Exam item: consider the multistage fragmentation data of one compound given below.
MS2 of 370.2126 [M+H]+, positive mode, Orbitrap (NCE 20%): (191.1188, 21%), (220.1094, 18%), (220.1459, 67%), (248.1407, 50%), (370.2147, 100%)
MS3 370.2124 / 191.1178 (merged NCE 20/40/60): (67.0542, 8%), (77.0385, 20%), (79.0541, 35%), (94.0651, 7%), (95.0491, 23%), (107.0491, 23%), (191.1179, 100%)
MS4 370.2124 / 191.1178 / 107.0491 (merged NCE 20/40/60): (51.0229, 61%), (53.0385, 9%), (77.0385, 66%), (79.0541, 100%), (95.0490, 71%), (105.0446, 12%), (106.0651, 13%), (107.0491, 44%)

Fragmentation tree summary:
C21H28N3O3+, minus C10H13NO2 gives C11H15N2O+, minus C4H8N2 gives C7H7O+
1. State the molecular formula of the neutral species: C21H27N3O3
2. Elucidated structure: Cc1ccc(C)c(OCC(=O)N2CCC3CCC32c2nnc(C(C)C)o2)c1
